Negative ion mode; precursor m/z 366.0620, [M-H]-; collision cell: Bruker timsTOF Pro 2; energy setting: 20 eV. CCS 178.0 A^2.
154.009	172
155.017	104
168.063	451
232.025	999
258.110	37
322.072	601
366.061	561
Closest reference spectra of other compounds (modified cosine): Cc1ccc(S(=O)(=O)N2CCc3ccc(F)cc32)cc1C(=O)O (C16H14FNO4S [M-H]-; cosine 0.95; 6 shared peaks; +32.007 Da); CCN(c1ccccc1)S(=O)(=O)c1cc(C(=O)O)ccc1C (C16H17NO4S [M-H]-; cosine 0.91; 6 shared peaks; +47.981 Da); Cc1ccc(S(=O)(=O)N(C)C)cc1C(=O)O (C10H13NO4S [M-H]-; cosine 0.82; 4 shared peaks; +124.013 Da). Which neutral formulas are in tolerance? C17H15F2NO4S (+0.8 ppm), C11H11FN9O3P (-3.7 ppm), C17H10FN5O4 (-6.6 ppm); 135 CHNOPSFCl formulas within 10 ppm. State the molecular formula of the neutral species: C17H15F2NO4S. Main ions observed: 322.072 C16H14F2NO2S-, 232.025 C9H8F2NO2S-, 168.063 C9H8F2N-, 155.017 C7H7O2S-. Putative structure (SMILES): Cc1ccc(S(=O)(=O)N2CCCc3c(F)cc(F)cc32)cc1C(=O)O.
